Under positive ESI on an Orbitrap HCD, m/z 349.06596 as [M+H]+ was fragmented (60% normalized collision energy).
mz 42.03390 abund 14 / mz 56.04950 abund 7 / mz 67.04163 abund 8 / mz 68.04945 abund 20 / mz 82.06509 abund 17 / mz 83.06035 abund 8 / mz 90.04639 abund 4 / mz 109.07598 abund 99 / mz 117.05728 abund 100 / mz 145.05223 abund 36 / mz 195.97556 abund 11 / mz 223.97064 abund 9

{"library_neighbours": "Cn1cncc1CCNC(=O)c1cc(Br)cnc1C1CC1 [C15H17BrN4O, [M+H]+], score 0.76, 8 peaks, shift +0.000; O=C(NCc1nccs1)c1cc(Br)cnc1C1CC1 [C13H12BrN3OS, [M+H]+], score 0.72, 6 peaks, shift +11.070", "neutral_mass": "348.0586", "formula": "C15H17BrN4O", "fragments": "195.97556 C8H7BrN+, 145.05223 C9H7NO+, 117.05728 C8H7N+, 109.07598 C6H9N2+, 42.03390 C2H4N+", "groups": "amide; pyridine; pyrazole; aryl bromide", "smiles": "Cn1cc(CCNC(=O)c2cc(Br)cnc2C2CC2)cn1"}
